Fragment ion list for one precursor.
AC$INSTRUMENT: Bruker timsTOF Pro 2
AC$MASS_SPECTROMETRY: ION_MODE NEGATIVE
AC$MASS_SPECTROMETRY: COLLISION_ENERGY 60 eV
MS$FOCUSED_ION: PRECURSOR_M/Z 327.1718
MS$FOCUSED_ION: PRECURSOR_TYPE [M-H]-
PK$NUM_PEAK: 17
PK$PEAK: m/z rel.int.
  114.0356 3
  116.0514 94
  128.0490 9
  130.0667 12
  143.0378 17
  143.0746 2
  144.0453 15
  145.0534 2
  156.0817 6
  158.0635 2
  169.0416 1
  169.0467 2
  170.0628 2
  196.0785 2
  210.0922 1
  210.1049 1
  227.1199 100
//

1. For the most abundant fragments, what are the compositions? 227.1199 C14H15N2O-, 143.0378 C9H5NO-, 116.0514 C8H6N-
2. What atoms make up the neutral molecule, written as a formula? C19H24N2O3
3. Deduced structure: C1CC(C(=O)O)CCN1C(=O)c1cn(CC(C)C)c2ccccc12
